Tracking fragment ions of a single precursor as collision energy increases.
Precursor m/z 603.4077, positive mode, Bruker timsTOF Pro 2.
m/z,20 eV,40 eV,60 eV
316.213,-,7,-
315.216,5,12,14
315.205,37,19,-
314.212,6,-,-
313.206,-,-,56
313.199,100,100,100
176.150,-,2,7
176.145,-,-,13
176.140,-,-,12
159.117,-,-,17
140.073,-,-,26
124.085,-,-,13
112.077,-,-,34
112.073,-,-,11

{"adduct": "[2M+Na]+", "fragments": "313.199 C16H26N4NaO+; 112.077 C6H10NO+", "formula": "C16H26N4O", "smiles": "C1(CC(C)C)(C(=O)NCCc2nncn2C2CC2)CCC1", "name": "N-[2-(4-cyclopropyl-4H-1,2,4-triazol-3-yl)ethyl]-1-(2-methylpropyl)cyclobutane-1-carboxamide"}
